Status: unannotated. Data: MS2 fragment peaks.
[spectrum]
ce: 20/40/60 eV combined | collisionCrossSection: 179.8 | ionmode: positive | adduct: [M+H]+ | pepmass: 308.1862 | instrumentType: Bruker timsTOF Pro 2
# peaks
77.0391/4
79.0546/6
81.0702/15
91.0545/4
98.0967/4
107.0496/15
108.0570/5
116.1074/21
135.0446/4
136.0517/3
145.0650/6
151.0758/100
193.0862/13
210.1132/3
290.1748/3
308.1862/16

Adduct [M+H]+ -> M = 308.1862 - 1.0073 = 307.1789 Da
Mass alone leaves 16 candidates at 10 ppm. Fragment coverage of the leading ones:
C17H25NO4 +1.8 ppm, 100%
C15H27F2NOS +2.5 ppm, 35%
C15H22FN5O -6.2 ppm, 39%
C10H22FN7O3 +6.9 ppm, 36%
C17H25NO4 accounts for the largest share of fragment intensity and is selected (+1.8 ppm, RDBE 6).
Reading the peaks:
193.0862 C11H13O3+, loss of C6H13NO
151.0758 C9H11O2+, loss of C8H15NO2
145.0650 C10H9O+, loss of C7H17NO3
116.1074 C6H14NO+, loss of C11H12O3
107.0496 C7H7O+, loss of C10H19NO3; hydroxybenzyl
81.0702 C6H9+, loss of C11H17NO4
79.0546 C6H7+, loss of C11H19NO4
Substructures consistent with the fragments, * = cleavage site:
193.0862 *C(=O)CCc1ccc(OC)c(OC)c1
151.0758 *Cc1ccc(OC)c(OC)c1
116.1074 *NC1CCC(O)CC1
81.0702 *C1CCC(*)CC1
So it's COc1ccc(CCC(=O)NC2CCC(O)CC2)cc1OC, which fits C17H25NO4.
Be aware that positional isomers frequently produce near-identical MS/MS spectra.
